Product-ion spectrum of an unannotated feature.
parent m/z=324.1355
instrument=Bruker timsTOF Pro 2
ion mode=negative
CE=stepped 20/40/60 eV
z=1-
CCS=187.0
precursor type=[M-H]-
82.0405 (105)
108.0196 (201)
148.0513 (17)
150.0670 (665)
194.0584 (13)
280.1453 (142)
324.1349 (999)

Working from [M-H]-: M = 324.1355 + 1.0073 = 325.1428 Da.
Neutral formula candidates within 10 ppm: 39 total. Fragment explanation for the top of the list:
C18H19N3O3 +0.4 ppm, 100%
C15H20FN3O4 -3.1 ppm, 100%
C12H20N7O2P +3.6 ppm, 100%
Fragment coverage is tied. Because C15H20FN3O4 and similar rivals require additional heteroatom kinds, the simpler C18H19N3O3 is chosen (+0.4 ppm; RDBE 11).
Fragment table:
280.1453 C17H18N3O-, loss of carbon dioxide (CO2)
150.0670 C7H8N3O-, loss of C11H10O2
108.0196 C4H2N3O-, loss of C14H16O2
82.0405 C3H4N3-, loss of C15H14O3
Explained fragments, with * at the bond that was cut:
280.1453 *C1CC1C(=O)Nc1ccnn1C1CCCc2ccccc21
150.0670 *C1CC1C(=O)Nc1ccnn1*
108.0196 *C(=O)Nc1ccnn1*
82.0405 *Nc1ccnn1*
Answer: C18H19N3O3, O=C(O)C1CC1C(=O)Nc1ccnn1C1CCCc2ccccc21
